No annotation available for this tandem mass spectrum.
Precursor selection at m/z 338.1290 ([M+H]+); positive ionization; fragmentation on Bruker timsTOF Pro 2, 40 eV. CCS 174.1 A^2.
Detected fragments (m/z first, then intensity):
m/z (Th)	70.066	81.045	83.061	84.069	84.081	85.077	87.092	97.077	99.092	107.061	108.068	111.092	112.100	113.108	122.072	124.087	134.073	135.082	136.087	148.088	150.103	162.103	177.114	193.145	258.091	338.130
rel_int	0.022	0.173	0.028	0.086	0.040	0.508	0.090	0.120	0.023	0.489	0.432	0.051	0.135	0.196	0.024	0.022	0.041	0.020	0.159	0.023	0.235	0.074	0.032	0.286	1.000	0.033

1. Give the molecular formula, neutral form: C14H19N5O3S
2. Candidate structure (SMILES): CC(c1ncccn1)N1CCN(S(=O)(=O)Cc2ccon2)CC1
